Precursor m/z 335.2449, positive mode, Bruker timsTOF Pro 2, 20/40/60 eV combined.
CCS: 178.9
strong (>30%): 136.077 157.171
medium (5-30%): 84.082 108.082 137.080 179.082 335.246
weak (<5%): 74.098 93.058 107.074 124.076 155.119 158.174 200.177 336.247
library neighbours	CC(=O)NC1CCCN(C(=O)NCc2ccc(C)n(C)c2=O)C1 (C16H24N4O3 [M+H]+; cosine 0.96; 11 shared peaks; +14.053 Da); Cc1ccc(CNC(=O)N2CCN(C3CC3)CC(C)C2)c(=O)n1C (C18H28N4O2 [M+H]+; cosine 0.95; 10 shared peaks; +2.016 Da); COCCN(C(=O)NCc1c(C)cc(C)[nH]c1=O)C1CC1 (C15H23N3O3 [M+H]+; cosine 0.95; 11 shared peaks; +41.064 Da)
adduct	[M+H]+
candidate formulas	C18H30N4O2 (+2.2 ppm), C17H35ClN2O2 (-3.2 ppm), C18H38OS2 (+3.6 ppm), C16H29F3N4 (+9.5 ppm); 13 CHNOPSFCl formulas within 10 ppm
formula	C18H30N4O2
diagnostic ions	84.082 = tetrahydropyridinium (piperidine type)
smiles	C1CC(N(CC)CC)CCN1C(=O)NCc1c(C)cc(C)[nH]c1=O
